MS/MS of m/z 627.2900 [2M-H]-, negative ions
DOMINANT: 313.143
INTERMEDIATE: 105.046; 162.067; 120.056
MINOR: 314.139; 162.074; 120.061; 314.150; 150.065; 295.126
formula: C15H18N6O2
precursor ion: C30H35N12O4-
smiles: CN(CC1OCCC1c1ncn[nH]1)C(=O)c1ccc(C#N)n1C
instrument: Bruker timsTOF Pro 2
collision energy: 20/40/60 eV combined
ccs: 244.5
